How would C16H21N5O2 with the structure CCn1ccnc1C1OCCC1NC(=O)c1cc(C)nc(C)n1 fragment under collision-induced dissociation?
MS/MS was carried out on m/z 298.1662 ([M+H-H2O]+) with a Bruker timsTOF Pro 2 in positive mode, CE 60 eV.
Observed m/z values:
# dominant (> 30 %)
123.0556 [C6H7N2O+] 146.0719 [C8H8N3+] 159.0433 [C8H5N3O+] 174.0667 [C9H8N3O+]
# intermediate (5–30 %)
77.0389 97.0765 [C5H9N2+] 104.0500 [C7H6N+] 106.0653 [C7H8N+] 119.0609 [C7H7N2+] 131.0484 131.0610 [C8H7N2+] 172.0510 [C9H6N3O+] 173.0579 [C9H7N3O+] 202.0976 [C11H12N3O+]
# minor (≤ 5 %)
79.0545 82.0292 [C4H4NO+]
Collision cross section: 174.9
